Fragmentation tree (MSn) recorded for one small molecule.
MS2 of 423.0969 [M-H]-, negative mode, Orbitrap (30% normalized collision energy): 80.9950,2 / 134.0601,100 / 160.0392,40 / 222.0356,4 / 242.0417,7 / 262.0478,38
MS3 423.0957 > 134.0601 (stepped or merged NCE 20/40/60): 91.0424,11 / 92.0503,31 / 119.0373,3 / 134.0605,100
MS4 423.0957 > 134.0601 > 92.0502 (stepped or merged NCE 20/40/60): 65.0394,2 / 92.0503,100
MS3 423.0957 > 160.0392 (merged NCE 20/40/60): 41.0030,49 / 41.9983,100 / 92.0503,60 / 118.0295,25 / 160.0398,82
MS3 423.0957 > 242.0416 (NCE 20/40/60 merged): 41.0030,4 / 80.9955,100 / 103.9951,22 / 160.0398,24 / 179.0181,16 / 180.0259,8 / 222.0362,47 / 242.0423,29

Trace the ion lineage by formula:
C20H15F4N2O4- -(C12H7F4NO3)-> C8H8NO- -(C2H2O)-> C6H6N-
Question: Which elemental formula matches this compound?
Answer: C20H16F4N2O4
Question: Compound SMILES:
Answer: c1cc(NC(=O)C(F)(F)C(F)(F)C(=O)Nc2ccc(C(C)=O)cc2)ccc1C(C)=O
Question: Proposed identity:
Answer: N,N'-bis(4-acetylphenyl)-2,2,3,3-tetrafluorobutanediamide
